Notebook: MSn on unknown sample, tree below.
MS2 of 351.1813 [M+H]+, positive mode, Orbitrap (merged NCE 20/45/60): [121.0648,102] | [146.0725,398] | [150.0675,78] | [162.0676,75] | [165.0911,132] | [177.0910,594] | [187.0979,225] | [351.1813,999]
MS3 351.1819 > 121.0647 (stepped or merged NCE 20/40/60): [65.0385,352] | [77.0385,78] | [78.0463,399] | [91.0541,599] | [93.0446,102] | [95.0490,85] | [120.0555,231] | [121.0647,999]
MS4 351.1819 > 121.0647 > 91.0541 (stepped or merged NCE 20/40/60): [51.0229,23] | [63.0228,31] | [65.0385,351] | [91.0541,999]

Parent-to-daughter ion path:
C20H23N4O2+ -(C12H14N4O)-> C8H9O+ -(CH2O)-> C7H7+
formula: C20H22N4O2
smiles: COc1cc2c(cc1OC)CN(c1nccn3nc(C4CC4)cc13)CC2
